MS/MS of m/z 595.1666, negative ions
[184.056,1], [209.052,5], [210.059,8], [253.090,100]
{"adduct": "[2M-H]-", "neutral_mass": "298.0866", "formula": "C15H11FN4O2", "fragments": "253.090 C14H10FN4-", "smiles": "c1(C=Cc2cc(C(=O)O)c3ccc(F)cc3n2)cnnn1C", "instrument": "Bruker timsTOF Pro 2", "collision_energy": "60 eV", "ccs": "230.5"}
